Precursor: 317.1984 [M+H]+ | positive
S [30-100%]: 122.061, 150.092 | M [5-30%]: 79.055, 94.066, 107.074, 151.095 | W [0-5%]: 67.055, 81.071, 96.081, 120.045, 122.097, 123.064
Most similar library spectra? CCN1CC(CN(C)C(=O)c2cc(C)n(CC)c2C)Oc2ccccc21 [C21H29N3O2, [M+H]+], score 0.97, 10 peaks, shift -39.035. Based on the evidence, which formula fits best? C17H24N4O2. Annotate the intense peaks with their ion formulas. 150.092 C9H12NO+, 122.061 C7H8NO+, 94.066 C6H8N+. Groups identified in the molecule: amide; pyrazole. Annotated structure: CCn1c(C)cc(C(=O)NCC2CCOC2c2cn[nH]c2)c1C. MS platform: Bruker timsTOF Pro 2. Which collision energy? 60 eV.
